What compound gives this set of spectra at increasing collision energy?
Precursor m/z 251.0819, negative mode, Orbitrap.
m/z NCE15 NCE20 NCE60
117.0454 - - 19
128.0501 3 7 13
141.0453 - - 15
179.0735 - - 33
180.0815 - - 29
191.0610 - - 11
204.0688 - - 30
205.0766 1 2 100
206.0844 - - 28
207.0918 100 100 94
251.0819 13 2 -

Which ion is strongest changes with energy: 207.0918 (C14H11N2-) at the low end, 205.0766 (C14H9N2-) at the high end.
By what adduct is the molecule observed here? [M-H]-. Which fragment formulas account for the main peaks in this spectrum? 207.0918 C14H11N2-, 206.0844 C14H10N2-, 205.0766 C14H9N2-, 128.0501 C9H6N-. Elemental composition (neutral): C15H12N2O2. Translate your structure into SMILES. O=C(O)c1cc2ccccc2n1Cc1ccncc1.
